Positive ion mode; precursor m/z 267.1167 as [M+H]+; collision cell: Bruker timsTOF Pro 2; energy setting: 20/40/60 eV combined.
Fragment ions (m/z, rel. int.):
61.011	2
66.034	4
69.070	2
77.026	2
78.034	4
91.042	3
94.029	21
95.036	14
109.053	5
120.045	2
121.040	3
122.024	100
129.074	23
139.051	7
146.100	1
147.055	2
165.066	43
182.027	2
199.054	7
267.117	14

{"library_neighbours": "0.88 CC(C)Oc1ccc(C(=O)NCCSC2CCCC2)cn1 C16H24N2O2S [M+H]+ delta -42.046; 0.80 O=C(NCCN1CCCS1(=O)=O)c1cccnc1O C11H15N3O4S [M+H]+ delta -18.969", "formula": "C13H18N2O2S", "precursor_ion": "C13H19N2O2S+", "fragments": "199.054 C8H11N2O2S+, 165.066 C8H9N2O2+, 139.051 C6H7N2O2+, 129.074 C7H13S+, 122.024 C6H4NO2+, 95.036 C5H5NO+, 94.029 C5H4NO+, 78.034 C5H4N+", "groups": "amide, thioether, pyridine", "smiles": "O=C(NCCSC1CCCC1)c1ccc(O)nc1"}
